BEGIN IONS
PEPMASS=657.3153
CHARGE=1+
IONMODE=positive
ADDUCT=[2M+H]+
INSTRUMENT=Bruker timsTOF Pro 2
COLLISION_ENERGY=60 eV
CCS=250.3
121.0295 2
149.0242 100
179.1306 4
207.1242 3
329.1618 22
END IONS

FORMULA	C17H20N4O3
FRAGMENTS	329.1618 C17H21N4O3+; 179.1306 C9H15N4+; 149.0242 C8H5O3+
GROUPS	amide; benzene ring; piperidine
SMILES	CCn1cnnc1C1CCN(C(=O)c2ccc3c(c2)OCO3)CC1
